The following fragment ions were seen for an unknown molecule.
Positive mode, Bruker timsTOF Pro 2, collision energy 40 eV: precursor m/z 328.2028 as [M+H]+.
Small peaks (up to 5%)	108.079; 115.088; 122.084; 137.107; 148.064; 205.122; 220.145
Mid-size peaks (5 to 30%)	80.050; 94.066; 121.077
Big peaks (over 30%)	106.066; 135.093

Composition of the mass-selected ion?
C19H26N3O2+
Which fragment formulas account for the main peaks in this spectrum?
135.093 C8H11N2+, 122.084 C7H10N2+, 121.077 C7H9N2+, 115.088 C5H11N2O+, 106.066 C7H8N+, 94.066 C6H8N+, 80.050 C5H6N+
Fragment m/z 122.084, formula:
C7H10N2+
Formula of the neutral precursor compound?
C19H25N3O2
Proposed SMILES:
c1cc(C)ccc1OC(C)CNC(=O)N(C)C(C)c1ccncc1
So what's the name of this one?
3-methyl-1-[2-(4-methylphenoxy)propyl]-3-[1-(pyridin-4-yl)ethyl]urea
